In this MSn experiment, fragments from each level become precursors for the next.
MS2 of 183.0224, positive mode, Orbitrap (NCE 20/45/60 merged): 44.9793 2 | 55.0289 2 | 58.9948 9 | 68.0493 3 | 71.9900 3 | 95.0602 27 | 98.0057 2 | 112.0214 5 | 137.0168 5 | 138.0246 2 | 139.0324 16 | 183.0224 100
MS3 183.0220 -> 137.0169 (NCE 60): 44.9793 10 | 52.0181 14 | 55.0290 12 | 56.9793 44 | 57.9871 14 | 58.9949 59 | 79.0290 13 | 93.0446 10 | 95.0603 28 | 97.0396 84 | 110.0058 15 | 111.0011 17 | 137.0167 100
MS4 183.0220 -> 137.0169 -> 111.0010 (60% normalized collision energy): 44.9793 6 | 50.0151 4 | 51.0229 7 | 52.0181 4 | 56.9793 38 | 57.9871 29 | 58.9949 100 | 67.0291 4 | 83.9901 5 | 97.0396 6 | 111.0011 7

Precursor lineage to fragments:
C7H7N2O2S+ -(CH2O2)-> C6H5N2S+ -(C2H2)-> C4H3N2S+
Adduct: [M+H]+
Formula: C7H6N2O2S
Class: Imidazothiazoles
Smiles: Cc1nc2sccn2c1C(=O)O
